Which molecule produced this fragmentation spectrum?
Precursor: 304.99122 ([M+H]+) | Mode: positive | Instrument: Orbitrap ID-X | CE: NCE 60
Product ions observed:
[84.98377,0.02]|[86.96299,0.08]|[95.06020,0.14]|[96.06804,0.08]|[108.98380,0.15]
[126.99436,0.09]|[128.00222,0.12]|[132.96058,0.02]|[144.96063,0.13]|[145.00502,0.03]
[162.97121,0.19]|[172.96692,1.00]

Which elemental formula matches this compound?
C11H10Cl2N2O2S
What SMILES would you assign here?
n1c(C)cc(C)n1S(=O)(=O)c1cc(Cl)ccc1Cl
